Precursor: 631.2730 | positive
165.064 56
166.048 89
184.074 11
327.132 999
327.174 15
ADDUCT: [2M+Na]+
FORMULA: C16H20N2O4
NAME: 2-methyl-3-[2-(2-oxopyrrolidin-1-yl)acetamido]-3-phenylpropanoic acid
SMILES: CC(C(=O)O)C(NC(=O)CN1CCCC1=O)c1ccccc1
INSTRUMENT: Bruker timsTOF Pro 2
COLLISION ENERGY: 20/40/60 eV combined
CCS: 246.0
